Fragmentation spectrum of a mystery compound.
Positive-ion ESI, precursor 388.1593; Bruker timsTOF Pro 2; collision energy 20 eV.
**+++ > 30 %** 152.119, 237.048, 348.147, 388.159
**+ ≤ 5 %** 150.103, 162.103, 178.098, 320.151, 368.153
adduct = [M+H]+
neutral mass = 387.1507
precursor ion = C19H20F2N5O2+
fragments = 348.147 C19H18N5O2+; 237.048 C11H7F2N2O2+; 152.119 C8H14N3+
formula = C19H19F2N5O2
rdbe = 12
groups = amide; benzene ring; piperidine; pyrazole
smiles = O=C(c1c[nH]nc1-c1cccc(OC(F)F)c1)N1CCC(c2ccn[nH]2)CC1
name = 1-{3-[3-(difluoromethoxy)phenyl]-1H-pyrazole-4-carbonyl}-4-(1H-pyrazol-5-yl)piperidine
